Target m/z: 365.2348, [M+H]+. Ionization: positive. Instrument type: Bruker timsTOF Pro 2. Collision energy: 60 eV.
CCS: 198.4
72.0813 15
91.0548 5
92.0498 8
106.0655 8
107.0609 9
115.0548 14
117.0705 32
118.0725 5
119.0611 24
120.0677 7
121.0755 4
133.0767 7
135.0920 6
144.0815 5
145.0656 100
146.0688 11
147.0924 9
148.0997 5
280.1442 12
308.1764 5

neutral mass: 364.2263
formula: C22H28N4O
rdbe: 11
smiles: CN1CCCN(c2ccc(CNC(=O)c3ccc4c(c3)CCC4)cn2)CC1
